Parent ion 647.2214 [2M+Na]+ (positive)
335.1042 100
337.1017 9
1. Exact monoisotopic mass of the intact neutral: 312.1144
2. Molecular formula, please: C14H20N2O4S
3. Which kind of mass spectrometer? Bruker timsTOF Pro 2
4. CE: 20/40/60 eV combined
5. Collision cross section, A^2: 248.1
